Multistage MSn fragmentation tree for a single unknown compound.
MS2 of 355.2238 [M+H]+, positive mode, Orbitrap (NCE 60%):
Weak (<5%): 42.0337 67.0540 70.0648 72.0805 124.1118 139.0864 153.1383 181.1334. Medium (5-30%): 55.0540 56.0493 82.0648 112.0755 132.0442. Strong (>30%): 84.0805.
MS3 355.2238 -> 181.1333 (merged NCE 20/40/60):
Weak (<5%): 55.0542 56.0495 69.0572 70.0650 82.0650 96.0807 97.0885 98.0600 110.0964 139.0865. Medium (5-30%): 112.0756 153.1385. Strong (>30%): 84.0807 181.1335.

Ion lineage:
C19H27N6O+ -(C9H10N4)-> C10H17N2O+
formula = C19H26N6O
smiles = O=C(Nc1cccc(Cn2cncn2)c1)N1CCCC(N2CCCC2)C1
